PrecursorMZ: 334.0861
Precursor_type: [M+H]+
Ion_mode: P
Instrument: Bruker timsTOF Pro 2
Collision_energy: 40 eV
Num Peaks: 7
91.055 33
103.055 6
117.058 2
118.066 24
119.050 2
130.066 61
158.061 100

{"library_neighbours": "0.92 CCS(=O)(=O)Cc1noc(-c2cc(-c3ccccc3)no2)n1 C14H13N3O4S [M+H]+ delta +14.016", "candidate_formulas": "C15H15N3O4S (+1.5 ppm), C12H19ClF3NO2S (+3.3 ppm), C14H20ClNO4S (-4.0 ppm), C10H19ClF2N3O3P (-9.7 ppm); 73 CHNOPSFCl formulas within 10 ppm", "formula": "C15H15N3O4S", "precursor_ion": "C15H16N3O4S+", "fragments": "158.061 C10H8NO+, 130.066 C9H8N+, 91.055 C7H7+", "smiles": "CCS(=O)(=O)Cc1noc(-c2cc(-c3ccc(C)cc3)no2)n1"}
